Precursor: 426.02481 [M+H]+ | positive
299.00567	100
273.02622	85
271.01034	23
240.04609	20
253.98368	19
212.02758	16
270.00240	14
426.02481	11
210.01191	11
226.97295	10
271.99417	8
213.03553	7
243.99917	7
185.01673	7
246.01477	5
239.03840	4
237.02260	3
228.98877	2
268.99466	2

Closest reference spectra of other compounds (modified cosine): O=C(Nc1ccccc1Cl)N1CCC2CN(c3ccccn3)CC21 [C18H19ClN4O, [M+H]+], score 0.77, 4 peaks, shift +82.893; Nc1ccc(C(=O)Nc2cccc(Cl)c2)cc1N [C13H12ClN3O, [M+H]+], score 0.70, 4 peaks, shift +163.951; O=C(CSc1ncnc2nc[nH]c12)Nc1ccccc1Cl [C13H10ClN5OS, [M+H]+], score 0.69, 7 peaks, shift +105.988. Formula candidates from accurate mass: C14H9F2N7O3S2 (-0.2 ppm), C19H12ClN5OS2 (+0.8 ppm), C12H15ClF3NO8S (+3.8 ppm); 143 CHNOPSFCl formulas within 5 ppm. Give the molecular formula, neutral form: C19H12ClN5OS2. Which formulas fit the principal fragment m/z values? 299.00567 C13H7N4OS2+, 273.02622 C12H9N4S2+, 271.01034 C12H7N4S2+, 253.98368 C12H4N3S2+, 226.97295 C11H3N2S2+. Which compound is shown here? 3,6-diamino-N-(4-chlorophenyl)-5-cyano-4-(2-thienyl)thieno[2,3-b]pyridine-2-carboxamide. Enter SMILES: O=C(Nc1ccc(Cl)cc1)c1sc2nc(N)c(C#N)c(-c3cccs3)c2c1N. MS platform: Orbitrap ID-X, MSn scans merged into one pseudo-MS2. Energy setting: NCE 20/30/40/60 merged.
